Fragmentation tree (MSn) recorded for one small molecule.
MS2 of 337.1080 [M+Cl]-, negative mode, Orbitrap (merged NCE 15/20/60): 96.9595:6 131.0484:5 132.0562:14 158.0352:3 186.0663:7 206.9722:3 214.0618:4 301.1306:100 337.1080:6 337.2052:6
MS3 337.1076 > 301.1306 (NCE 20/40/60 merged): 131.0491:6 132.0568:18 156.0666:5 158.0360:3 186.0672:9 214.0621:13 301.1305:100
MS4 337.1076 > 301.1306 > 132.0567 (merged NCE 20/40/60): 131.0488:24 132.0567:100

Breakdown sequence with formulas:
C15H18ClN4O3- -(ClH)-> C15H17N4O3- -(C8H11NO3)-> C7H6N3-
State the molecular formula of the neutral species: C15H18N4O3. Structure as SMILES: COCCN1CC(C(=O)Nc2ccc3[nH]ncc3c2)CC1=O.
